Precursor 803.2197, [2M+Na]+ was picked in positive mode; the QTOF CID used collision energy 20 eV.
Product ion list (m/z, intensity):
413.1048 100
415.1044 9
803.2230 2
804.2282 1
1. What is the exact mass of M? 390.1150
2. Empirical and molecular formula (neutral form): C21H18N4O2S
